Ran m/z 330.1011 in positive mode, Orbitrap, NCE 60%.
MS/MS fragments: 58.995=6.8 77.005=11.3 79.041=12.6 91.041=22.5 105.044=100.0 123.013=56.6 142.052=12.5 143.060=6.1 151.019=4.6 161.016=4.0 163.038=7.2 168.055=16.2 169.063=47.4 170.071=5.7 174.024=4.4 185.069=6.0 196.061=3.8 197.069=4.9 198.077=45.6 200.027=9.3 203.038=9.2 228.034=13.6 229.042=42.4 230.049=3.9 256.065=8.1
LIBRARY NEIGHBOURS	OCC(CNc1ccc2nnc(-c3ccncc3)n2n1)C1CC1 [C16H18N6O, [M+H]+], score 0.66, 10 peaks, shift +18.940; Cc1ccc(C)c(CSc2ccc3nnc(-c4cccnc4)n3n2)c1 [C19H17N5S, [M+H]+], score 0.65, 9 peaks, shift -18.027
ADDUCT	[M+H]+
FORMULA	C15H15N5O2S
SMILES	CCOC(=O)C(C)Sc1ccc2nnc(-c3cccnc3)n2n1
